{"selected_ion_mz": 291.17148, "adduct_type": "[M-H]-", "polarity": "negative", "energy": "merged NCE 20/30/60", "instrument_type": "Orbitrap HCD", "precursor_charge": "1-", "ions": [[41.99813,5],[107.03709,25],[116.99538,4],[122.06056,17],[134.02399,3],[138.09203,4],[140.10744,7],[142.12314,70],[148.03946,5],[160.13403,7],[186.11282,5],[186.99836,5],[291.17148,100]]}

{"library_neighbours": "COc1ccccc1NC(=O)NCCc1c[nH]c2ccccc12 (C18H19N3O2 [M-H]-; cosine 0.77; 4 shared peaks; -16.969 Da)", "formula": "C16H24N2O3", "smiles": "CCC1(CO)CCN(C(=O)Nc2cccc(OC)c2)CC1"}
